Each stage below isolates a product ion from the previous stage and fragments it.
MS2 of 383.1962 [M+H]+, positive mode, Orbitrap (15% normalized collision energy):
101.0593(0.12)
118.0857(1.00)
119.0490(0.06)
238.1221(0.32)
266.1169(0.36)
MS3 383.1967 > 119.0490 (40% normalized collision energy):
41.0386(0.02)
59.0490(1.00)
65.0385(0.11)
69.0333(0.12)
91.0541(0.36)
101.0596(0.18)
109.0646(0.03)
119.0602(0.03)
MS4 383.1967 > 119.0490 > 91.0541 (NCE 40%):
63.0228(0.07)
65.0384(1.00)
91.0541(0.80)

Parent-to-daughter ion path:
C22H27N2O4+ -(C14H20N2O3)-> C8H7O+ -(CO)-> C7H7+
formula	C22H26N2O4
smiles	COC(=O)CCCNC(=O)C(Cc1ccccc1)NC(=O)c1ccc(C)cc1
